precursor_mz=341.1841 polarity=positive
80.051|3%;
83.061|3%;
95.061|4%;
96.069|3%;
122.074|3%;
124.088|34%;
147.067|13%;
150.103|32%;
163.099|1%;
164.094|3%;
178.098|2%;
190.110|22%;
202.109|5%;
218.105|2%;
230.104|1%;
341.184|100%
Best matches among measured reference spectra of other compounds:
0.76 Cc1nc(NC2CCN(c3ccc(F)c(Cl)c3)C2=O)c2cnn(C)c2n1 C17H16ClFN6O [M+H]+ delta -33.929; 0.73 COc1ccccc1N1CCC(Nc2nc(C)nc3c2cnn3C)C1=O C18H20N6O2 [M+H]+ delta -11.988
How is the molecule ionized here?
[M+H]+
Formulas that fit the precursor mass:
C15H24F4N2O2 (-1.7 ppm), C16H20N8O (+2.4 ppm), C18H26F2N2S (-4.9 ppm), C15H32O4S2 (+7.7 ppm), C18H29ClN2S (+8.3 ppm); 39 CHNOPSFCl formulas within 10 ppm
Formula:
C16H20N8O
What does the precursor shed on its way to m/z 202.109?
C6H9N3O
SMILES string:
Cc1cc(N2CCC(Nc3nc(C)nc4c3cnn4C)C2=O)n(C)n1
Instrument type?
Bruker timsTOF Pro 2
Energy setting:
20/40/60 eV combined
CCS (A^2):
188.0
